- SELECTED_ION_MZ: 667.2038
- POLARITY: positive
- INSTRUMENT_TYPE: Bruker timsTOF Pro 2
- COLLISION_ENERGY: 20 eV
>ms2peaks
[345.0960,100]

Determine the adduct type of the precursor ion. [2M+Na]+
Mass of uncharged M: 322.1066
Neutral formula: C17H14N4O3
